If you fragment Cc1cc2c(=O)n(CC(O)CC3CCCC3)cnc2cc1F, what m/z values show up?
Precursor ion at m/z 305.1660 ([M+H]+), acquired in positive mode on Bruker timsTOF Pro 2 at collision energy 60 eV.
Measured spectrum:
strong at m/z 124.057,162.036 [C9H5FNO+],179.062 [C9H8FN2O+].
medium at m/z 77.039 [C6H5+],97.045,107.030,109.045 [C7H6F+],134.041,136.056,152.051,161.052 [C9H6FN2+].
weak at m/z 83.030,95.030,104.050,151.068 [C8H8FN2+].
CCS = 176.0
